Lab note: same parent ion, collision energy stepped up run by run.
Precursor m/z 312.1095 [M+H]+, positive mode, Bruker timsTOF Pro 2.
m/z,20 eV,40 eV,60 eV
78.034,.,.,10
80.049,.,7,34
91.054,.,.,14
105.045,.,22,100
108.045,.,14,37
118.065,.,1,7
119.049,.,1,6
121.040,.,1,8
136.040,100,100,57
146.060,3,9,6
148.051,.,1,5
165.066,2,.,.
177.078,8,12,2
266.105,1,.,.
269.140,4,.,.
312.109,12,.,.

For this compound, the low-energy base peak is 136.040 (C7H6NO2+) and the high-energy base peak is 105.045 (C6H5N2+).
{"fragments": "177.078 C8H9N4O+, 136.040 C7H6NO2+, 108.045 C6H6NO+, 105.045 C6H5N2+, 80.049 C5H6N+, 78.034 C5H4N+", "formula": "C15H13N5O3", "smiles": "Cc1ccc(C(=O)NCc2nc(-c3cccnc3)no2)c(=O)[nH]1"}
